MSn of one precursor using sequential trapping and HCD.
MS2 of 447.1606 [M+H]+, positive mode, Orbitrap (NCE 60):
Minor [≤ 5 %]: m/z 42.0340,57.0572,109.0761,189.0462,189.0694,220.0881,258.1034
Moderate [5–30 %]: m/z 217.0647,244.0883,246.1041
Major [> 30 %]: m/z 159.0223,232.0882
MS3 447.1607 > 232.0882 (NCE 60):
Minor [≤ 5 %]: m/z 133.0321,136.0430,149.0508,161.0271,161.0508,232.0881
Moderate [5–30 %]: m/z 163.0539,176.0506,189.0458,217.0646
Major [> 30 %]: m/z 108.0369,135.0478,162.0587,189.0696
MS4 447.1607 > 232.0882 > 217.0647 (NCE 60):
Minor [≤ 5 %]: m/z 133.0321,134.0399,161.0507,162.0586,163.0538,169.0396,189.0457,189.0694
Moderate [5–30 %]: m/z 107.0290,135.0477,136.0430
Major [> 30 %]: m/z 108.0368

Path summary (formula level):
C20H24FN6O3S+ -(C8H13N3O2S)-> C12H11FN3O+ -(CH3)-> C11H8FN3O+
Proposed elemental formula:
C20H23FN6O3S
Give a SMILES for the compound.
COc1ccc(-c2ncnc(N3CC(N(C)S(=O)(=O)c4c(C)n[nH]c4C)C3)c2F)cc1
